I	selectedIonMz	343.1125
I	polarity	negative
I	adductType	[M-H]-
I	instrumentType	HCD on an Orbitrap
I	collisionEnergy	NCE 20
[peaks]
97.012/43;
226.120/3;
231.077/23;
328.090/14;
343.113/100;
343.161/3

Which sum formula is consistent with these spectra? C18H20N2O3S. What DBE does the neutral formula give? 10. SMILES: CN1C(=O)C(C)(C)COc2ccc(NC(=O)Cc3cccs3)cc21.
